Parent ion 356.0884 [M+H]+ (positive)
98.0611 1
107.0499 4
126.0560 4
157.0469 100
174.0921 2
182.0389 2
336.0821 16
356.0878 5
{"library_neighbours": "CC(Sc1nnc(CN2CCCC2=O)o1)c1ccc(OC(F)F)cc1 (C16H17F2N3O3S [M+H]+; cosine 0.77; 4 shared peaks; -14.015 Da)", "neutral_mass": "355.0802", "formula": "C15H15F2N3O3S", "neutral_losses": "FH (hydrogen fluoride) to 336.0821", "rdbe": "9", "smiles": "O=C1CCCN1Cc1nnc(SCc2ccc(OC(F)F)cc2)o1", "instrument": "Bruker timsTOF Pro 2", "collision_energy": "20 eV", "ccs": "176.5"}
